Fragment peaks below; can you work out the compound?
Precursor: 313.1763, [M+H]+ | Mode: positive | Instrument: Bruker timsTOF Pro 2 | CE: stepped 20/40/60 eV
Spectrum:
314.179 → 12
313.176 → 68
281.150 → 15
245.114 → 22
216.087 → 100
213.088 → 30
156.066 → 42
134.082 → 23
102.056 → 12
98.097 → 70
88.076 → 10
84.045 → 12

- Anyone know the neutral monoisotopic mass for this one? 312.1685
- Precursor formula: C15H25N2O5+
- Composition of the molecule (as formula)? C15H24N2O5
- Proposed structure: C1CCC(N2CC(C(=O)N(CCOC)CC(=O)O)CC2=O)C1
